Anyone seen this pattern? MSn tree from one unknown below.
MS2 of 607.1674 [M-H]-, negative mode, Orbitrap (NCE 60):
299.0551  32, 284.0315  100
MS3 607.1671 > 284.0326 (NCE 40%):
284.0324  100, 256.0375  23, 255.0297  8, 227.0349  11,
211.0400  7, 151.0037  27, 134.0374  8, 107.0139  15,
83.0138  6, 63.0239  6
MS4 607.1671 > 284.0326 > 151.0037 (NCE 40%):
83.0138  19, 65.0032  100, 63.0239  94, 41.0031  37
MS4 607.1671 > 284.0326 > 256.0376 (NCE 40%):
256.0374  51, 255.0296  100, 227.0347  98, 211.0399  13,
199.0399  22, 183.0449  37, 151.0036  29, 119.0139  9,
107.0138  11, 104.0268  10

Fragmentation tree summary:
C28H31O15- -(C13H23O9)-> C15H8O6- -(CO)-> C14H8O5-
FORMULA: C28H32O15
CLASS: Phenylpropanoids and polyketides > Flavonoids
NAME: Neodiosmin
SMILES: C1(O)C(OC2C(Oc3cc(O)c4c(=O)cc(-c5ccc(OC)c(O)c5)oc4c3)OC(CO)C(O)C2O)OC(C)C(O)C1O
REPORTED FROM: Citrus maxima, Citrus reticulata, Citrus deliciosa and 1 more
